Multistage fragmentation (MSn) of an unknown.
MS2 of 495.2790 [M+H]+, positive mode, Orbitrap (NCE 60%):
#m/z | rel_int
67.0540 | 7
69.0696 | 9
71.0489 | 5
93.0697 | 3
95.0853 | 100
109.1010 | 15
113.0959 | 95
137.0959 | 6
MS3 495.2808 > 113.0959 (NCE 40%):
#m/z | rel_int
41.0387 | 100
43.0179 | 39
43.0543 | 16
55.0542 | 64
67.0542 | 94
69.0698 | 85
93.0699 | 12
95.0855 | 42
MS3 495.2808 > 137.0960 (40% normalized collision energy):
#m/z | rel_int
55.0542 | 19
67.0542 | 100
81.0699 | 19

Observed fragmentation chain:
C23H43O11+ -(C16H30O10)-> C7H13O+
C23H43O11+ -(C14H30O10)-> C9H13O+
{"formula": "C23H42O11", "class": "Carbohydrates and carbohydrate conjugates", "smiles": "CCC(C)C(CC(O)CC(=O)O)OC(=O)CC(O)CC(OC1OC(CO)C(O)C1O)C(C)CC"}
